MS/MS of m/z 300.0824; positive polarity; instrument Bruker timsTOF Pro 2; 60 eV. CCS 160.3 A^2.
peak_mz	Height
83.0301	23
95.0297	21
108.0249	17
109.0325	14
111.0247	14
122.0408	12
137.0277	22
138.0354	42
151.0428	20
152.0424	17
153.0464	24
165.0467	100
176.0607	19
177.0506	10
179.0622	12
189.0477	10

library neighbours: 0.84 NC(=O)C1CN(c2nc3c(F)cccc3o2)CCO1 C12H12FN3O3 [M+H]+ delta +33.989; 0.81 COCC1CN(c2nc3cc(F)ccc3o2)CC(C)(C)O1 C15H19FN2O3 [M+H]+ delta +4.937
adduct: [M+H]+
neutral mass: 299.0740
formula: C12H14FN3O3S
fragments: 179.0622 C9H8FN2O+; 176.0607 C9H7FN3+; 165.0467 C8H6FN2O+; 153.0464 C7H6FN2O+; 138.0354 C7H5FNO+; 108.0249 C6H3FN+
rdbe: 7
smiles: CS(=O)(=O)NC1CCN(c2nc3c(F)cccc3o2)C1
